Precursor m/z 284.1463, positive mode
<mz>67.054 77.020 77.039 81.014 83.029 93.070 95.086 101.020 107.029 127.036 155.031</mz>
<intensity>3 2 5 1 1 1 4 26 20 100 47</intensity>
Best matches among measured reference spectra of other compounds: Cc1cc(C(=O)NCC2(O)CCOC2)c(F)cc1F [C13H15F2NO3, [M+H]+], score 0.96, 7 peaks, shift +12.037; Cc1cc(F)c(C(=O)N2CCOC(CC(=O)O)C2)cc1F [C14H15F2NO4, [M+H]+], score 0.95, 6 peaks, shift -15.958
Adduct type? [M+H]+
Suggest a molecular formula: C15H19F2NO2
In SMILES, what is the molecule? Cc1cc(C(=O)NC2CCCC2(C)CO)c(F)cc1F
MS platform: Bruker timsTOF Pro 2
Which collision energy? 60 eV
CCS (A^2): 162.3
